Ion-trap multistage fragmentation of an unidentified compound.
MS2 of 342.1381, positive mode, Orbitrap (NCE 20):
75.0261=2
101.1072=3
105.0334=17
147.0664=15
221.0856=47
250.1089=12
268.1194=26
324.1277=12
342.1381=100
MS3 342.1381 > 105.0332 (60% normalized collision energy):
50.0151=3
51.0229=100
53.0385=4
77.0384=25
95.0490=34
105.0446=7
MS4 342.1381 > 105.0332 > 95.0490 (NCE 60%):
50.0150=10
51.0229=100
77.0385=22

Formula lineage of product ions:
C17H20N5OS+ -(C10H15N5S)-> C7H5O+
Precursor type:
[M+H]+
Chemical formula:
C17H19N5OS
Structure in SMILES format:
CC(C)Sc1ccc2nnc(CCNC(=O)c3ccccc3)n2n1
